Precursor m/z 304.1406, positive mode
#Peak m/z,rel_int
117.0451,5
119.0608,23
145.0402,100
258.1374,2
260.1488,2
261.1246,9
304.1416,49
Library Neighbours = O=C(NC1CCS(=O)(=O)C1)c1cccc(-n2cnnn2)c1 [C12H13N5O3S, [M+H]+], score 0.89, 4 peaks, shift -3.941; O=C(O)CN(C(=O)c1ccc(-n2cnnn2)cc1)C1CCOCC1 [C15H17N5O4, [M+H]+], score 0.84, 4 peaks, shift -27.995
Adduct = [M+H]+
Formula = C14H17N5O3
Precursor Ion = C14H18N5O3+
Smiles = CC(C)CC(NC(=O)c1ccc(-n2cnnn2)cc1)C(=O)O
Name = (2S)-4-methyl-2-{[4-(1H-1,2,3,4-tetrazol-1-yl)phenyl]formamido}pentanoic acid
Instrument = Bruker timsTOF Pro 2
Collision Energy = 20 eV
Ccs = 188.2
